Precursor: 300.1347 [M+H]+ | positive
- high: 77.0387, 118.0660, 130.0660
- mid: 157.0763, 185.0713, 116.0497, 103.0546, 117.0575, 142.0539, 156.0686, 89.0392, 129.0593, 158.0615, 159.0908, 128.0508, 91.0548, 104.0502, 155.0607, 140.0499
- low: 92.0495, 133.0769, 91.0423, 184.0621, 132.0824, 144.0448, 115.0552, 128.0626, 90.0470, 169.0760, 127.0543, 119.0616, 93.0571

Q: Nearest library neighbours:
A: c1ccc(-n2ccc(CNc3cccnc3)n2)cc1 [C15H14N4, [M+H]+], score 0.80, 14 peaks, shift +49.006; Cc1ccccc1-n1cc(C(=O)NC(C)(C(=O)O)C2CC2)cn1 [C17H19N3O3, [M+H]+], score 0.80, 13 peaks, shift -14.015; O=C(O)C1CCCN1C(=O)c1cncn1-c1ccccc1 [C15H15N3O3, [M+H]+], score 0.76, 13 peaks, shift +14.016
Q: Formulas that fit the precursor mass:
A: C8H19ClFN7O2 (+0.5 ppm), C9H17N9OS (-0.8 ppm), C16H17N3O3 (+1.4 ppm), C13H21ClF3NO (+3.5 ppm), C11H26ClN3S2 (+5.9 ppm); 32 CHNOPSFCl formulas within 10 ppm
Q: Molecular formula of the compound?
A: C16H17N3O3
Q: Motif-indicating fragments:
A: 77.0387 = phenyl
Q: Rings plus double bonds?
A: 10
Q: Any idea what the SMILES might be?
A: Cc1c(C(=O)N(CC(=O)O)C2CC2)cnn1-c1ccccc1
Q: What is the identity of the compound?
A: 2-[N-cyclopropyl-1-(5-methyl-1-phenyl-1H-pyrazol-4-yl)formamido]acetic acid
Q: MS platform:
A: Bruker timsTOF Pro 2
Q: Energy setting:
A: 60 eV
Q: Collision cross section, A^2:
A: 170.8
